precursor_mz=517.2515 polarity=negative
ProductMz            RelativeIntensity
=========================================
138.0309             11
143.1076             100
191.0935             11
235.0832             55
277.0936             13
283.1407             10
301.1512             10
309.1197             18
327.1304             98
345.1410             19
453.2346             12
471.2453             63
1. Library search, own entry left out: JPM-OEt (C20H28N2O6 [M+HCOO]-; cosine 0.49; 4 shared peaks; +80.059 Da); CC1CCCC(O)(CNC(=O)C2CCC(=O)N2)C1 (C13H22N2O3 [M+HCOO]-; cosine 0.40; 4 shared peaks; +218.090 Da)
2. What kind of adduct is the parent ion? [M+HCOO]-
3. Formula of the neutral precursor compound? C21H36N4O8
4. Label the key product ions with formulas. 471.2453 C21H35N4O8-; 327.1304 C13H19N4O6-; 143.1076 C8H15O2-
5. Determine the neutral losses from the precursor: CH2O2 (formic acid from the adduct) to 471.2453
6. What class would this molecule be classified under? Lipids and lipid-like molecules > Fatty Acyls > Fatty acid esters
7. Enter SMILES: CCCCCCCC(=O)OCC(O)C(OC)C1OC(C(=O)O)=CC(N=C(N)N)C1NC(C)=O
8. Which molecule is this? Laninamivir octanoate
9. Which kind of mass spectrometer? Orbitrap ID-X
10. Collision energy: NCE 20
